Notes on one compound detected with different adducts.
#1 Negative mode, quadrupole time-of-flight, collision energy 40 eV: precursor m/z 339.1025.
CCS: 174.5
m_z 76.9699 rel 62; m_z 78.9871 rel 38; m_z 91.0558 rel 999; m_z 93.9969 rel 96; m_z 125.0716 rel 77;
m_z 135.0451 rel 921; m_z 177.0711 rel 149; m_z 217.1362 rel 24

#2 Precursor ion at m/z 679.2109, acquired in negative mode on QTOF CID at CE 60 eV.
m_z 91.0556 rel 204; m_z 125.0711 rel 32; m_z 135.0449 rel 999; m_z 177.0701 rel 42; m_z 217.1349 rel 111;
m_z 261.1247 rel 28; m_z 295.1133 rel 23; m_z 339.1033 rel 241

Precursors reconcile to 340.1098 from 339.1025 as [M-H]-; 340.1091 from 679.2109 as [2M-H]-.
1. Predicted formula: C15H20N2O5S
2. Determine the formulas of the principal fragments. from the [M-H]- precursor, 135.0451 C8H7O2-; 125.0716 C6H9N2O-; 93.9969 CH4NO2S-; 91.0558 C7H7-; 76.9699 CHO2S-
3. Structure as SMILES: CS(=O)(=O)N1CCCC1CNC(=O)Cc1ccc(C(=O)O)cc1
